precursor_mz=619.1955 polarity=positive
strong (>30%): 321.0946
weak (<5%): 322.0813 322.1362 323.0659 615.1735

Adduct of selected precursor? [2M+Na]+. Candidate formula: C13H13F3N4O. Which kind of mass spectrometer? Bruker timsTOF Pro 2. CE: 20 eV.
